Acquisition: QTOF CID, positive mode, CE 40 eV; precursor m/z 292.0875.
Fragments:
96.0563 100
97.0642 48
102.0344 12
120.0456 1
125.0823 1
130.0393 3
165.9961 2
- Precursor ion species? [M+H]+
- Neutral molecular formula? C12H13N5O2S
- SMILES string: Cc1n[nH]c(CN(C)S(=O)(=O)c2cccc(C#N)c2)n1
- Proposed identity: 3-cyano-N-methyl-N-[(3-methyl-1H-1,2,4-triazol-5-yl)methyl]benzene-1-sulfonamide
